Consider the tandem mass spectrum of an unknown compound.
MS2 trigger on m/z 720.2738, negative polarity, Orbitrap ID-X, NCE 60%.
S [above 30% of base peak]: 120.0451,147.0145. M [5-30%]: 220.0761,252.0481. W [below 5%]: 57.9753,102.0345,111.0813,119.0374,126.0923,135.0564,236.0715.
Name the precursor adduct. [M-H]-. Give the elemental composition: C41H43N3O7S. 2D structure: O=C(CCCCCCC(=O)Nc1ccc(C2OC(CSc3nc(-c4ccccc4)c(-c4ccccc4)o3)CC(c3ccc(CO)cc3)O2)cc1)NO. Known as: Tubacin.
